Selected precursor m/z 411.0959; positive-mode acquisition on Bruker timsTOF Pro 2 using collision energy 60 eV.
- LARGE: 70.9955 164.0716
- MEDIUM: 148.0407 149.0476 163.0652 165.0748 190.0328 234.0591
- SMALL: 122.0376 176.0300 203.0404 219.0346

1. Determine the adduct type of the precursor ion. [M+H]+
2. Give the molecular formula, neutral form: C20H18N4O2S2
3. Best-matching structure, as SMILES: COc1ccc(-c2nc(CSc3ncn(-c4ccccc4)n3)cs2)cc1OC
